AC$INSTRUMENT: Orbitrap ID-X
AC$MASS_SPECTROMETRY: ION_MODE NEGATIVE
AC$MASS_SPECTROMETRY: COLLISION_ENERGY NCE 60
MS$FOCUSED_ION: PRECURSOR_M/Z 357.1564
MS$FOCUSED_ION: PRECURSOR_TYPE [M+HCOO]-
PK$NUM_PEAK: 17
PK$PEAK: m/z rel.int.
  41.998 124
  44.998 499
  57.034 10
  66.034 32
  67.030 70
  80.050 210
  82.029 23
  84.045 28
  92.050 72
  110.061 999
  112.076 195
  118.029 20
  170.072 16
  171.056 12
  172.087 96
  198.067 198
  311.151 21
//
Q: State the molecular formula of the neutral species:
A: C17H20N4O2
Q: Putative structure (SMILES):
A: O=C(Nc1cccc(Cn2cccn2)c1)N1C2CCC1COC2
